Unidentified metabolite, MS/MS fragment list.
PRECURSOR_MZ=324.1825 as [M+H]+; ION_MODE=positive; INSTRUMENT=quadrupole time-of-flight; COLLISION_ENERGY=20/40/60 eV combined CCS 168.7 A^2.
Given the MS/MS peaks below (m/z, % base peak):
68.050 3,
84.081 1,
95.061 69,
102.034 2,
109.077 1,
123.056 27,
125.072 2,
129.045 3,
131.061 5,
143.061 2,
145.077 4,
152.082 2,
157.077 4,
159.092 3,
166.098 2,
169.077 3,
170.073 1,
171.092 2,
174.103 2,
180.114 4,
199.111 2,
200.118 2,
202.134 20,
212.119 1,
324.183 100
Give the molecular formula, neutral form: C18H21N5O. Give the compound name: 4-{4-[2-(4-methyl-1H-pyrazol-1-yl)acetyl]-1,4-diazepan-1-yl}benzonitrile. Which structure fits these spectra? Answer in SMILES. Cc1cnn(CC(=O)N2CCCN(c3ccc(C#N)cc3)CC2)c1.
